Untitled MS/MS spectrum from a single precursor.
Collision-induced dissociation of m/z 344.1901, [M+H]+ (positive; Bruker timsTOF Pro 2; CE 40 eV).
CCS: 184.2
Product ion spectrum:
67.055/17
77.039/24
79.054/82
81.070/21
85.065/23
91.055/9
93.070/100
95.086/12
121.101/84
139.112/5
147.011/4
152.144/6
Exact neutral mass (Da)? 343.1817
Identify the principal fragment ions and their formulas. 121.101 C9H13+, 95.086 C7H11+, 93.070 C7H9+, 85.065 C5H9O+, 81.070 C6H9+, 79.054 C6H7+, 77.039 C6H5+, 67.055 C5H7+
Interpret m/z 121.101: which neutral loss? C8H17NO4S
Which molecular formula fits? C17H29NO4S
Rings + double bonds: 4
Key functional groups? amide
2D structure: CCOC1CC(N(C)C(=O)C2CCS(=O)(=O)C2)C12CCCCC2
